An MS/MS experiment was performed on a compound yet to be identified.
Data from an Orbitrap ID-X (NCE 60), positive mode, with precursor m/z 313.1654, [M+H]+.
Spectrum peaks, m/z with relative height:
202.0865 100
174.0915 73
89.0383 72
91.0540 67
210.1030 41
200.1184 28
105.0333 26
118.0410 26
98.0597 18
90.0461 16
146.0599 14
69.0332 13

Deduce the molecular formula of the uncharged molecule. C17H20N4O2. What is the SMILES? Cc1[nH]nc(NC(=O)c2ccc(CN3CCCC3=O)cc2)c1C.
